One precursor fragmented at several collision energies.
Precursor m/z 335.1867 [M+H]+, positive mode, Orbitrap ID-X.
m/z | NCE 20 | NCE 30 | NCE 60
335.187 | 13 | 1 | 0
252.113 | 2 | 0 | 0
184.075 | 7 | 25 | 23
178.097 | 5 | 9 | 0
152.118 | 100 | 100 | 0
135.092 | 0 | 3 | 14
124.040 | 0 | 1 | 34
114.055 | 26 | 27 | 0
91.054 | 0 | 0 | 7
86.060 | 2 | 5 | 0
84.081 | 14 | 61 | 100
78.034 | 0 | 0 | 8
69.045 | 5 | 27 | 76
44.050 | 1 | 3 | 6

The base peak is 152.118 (C8H14N3+) when the collision energy is low and 84.081 (C5H10N+) when it is high.
{"fragments": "184.075 C12H10NO+, 152.118 C8H14N3+, 135.092 C8H11N2+, 84.081 C5H10N+, 69.045 C3H5N2+", "formula": "C20H22N4O", "smiles": "O=C(c1ccc(Cc2ccccc2)[nH]1)N1CCCCC1c1ncc[nH]1"}
